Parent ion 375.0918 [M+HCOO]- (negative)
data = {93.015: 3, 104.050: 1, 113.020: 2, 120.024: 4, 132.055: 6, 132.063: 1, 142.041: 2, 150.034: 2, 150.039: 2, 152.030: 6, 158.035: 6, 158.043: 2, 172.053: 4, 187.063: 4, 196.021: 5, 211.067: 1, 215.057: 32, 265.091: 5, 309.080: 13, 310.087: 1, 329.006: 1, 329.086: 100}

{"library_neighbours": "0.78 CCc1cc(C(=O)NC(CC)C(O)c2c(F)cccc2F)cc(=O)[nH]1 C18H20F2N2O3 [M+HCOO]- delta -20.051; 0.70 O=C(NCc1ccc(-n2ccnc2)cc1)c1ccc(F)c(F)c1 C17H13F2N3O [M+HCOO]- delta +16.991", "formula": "C16H12F2N4O2", "neutral_losses": "CH2O2 (formic acid from the adduct) to 329.086", "smiles": "O=C(CNC(=O)c1ccc(F)cc1F)Nc1ccc2c[nH]nc2c1", "instrument": "Bruker timsTOF Pro 2", "collision_energy": "stepped 20/40/60 eV", "ccs": "247.4"}
